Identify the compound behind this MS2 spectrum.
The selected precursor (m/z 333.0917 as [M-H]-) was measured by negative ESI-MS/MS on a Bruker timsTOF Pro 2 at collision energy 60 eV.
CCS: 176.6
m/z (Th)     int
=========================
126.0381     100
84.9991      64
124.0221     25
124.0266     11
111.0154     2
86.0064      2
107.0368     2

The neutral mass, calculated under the [M-H]- assumption, is 333.0917 + 1.0073 = 334.0990 Da.
Accurate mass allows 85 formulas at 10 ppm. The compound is C16H18N2O4S (+0.7 ppm, 9 rings plus double bonds).
Interpreting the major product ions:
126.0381 C6H8NS-, loss of C10H9NO4
124.0221 C6H6NS-, loss of C10H11NO4
84.9991 C3H3NS-, loss of C13H14NO4
Putative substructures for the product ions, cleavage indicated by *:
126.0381 *Cc1csc(CC)n1
124.0221 *Cc1csc(CC)n1
84.9991 *c1csc(*)n1
The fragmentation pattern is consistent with CCc1nc(CC(=O)NCc2ccc(OC)c(C(=O)O)c2)cs1, formula C16H18N2O4S.
